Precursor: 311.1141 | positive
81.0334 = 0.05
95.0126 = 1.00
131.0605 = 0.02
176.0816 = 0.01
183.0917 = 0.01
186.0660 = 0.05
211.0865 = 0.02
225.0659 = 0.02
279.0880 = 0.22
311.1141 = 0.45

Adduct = [M+H]+
Formula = C16H14N4O3
Precursor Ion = C16H15N4O3+
Fragments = 279.0880 C15H11N4O2+
Neutral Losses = CH4O (methanol) to 279.0880
Smiles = n1c(Cn2c(COC)nc3ccccc32)noc1-c1ccco1
Instrument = Orbitrap ID-X
Collision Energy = NCE 20/30/60 merged
